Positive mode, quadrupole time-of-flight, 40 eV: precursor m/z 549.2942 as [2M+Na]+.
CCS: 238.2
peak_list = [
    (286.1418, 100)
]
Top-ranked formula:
C15H21NO3
Which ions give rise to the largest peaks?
286.1418 C15H21NNaO3+
